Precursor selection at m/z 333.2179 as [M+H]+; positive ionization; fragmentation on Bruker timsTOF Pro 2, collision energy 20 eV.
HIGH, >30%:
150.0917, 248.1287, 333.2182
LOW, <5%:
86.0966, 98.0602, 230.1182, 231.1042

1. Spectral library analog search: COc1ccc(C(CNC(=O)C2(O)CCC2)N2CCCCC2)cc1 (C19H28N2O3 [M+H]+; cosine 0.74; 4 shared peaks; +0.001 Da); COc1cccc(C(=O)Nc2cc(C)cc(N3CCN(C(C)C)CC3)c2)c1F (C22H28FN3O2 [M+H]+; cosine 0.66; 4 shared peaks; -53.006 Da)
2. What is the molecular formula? C19H28N2O3
3. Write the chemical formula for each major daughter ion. 248.1287 C14H18NO3+, 231.1042 C14H15O3+, 230.1182 C14H16NO2+, 150.0917 C9H12NO+, 98.0602 C5H8NO+
4. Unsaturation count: 7
5. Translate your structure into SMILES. COc1ccccc1C(CNC(=O)C1(O)CCC1)N1CCCCC1
6. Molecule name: 1-hydroxy-N-[2-(2-methoxyphenyl)-2-(piperidin-1-yl)ethyl]cyclobutane-1-carboxamide
